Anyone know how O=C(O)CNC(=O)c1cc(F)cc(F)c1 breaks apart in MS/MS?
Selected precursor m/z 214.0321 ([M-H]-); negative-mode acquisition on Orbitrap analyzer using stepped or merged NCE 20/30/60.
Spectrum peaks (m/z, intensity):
73.0078:10[C6H-] 93.0140:82[C6H2F-] 111.0246:3 113.0203:100[C6H3F2-] 157.0099:4 170.0415:39[C8H6F2NO-] 214.0312:12[C9H6F2NO3-]
